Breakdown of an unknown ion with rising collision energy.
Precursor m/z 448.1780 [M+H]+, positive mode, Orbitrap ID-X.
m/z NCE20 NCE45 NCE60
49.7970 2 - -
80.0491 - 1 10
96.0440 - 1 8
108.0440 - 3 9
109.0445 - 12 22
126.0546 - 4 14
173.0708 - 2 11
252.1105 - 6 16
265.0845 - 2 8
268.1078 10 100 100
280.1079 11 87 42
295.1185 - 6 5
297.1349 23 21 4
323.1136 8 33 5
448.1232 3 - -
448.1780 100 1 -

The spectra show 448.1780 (C24H23FN5O3+) as the strongest signal at low energy, with 268.1078 (C15H14N3O2+) taking its place at high energy.
{"fragments": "323.1136 C17H15N4O3+; 297.1349 C16H17N4O2+; 280.1079 C16H14N3O2+; 268.1078 C15H14N3O2+; 173.0708 C10H9N2O+; 109.0445 C7H6F+", "formula": "C24H22FN5O3", "smiles": "COc1ccc(-c2cc3nc4c(c(=O)n3[nH]2)CN(C(=O)NCc2cccc(F)c2)CC4)cc1"}
